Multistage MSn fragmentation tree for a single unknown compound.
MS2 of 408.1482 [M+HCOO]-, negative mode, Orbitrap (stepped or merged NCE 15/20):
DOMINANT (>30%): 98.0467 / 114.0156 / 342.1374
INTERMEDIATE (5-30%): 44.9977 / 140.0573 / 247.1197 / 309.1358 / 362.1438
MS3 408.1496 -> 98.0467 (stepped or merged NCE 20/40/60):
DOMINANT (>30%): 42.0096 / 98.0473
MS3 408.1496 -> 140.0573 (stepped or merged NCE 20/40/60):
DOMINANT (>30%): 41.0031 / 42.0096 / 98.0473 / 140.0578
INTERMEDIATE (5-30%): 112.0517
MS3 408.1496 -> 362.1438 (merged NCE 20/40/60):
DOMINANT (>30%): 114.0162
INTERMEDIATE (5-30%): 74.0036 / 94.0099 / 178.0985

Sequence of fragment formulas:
C18H20F2N5O4- -(CH2O2)-> C17H18F2N5O2-
FORMULA	C17H19F2N5O2
SMILES	CCn1nc2c(cc1=O)CN(C(=O)NC(C)c1c(F)cncc1F)CC2
